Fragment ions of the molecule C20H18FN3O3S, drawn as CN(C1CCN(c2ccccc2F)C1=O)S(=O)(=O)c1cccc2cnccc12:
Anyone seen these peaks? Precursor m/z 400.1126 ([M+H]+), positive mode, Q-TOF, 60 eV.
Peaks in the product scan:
mass: [102.047, 117.058, 118.065, 124.056, 128.050, 129.058, 145.052, 146.061, 157.077, 178.067]
height: [0.05, 0.02, 0.03, 0.06, 0.12, 1.00, 0.02, 0.12, 0.03, 0.08]
ann: [null, "C8H7N+", "C8H8N+", "C7H7FN+", "C9H6N+", "C9H7N+", "C9H7NO+", "C9H8NO+", "C10H9N2+", "C10H9FNO+"]
